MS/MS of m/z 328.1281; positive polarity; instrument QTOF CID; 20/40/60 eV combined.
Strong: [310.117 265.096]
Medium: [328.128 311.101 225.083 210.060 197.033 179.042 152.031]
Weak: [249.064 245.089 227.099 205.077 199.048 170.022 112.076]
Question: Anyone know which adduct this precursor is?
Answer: [M+H]+
Question: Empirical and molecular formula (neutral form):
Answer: C15H16F3N3O2
Question: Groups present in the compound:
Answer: amide; alcohol; aniline nitrogen; nitrile; benzene ring; piperidine; trifluoromethyl
Question: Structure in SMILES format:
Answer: N#Cc1cc(N2CCCC(O)(CC(N)=O)C2)ccc1C(F)(F)F
Question: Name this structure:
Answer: 2-{1-[3-cyano-4-(trifluoromethyl)phenyl]-3-hydroxypiperidin-3-yl}acetamide
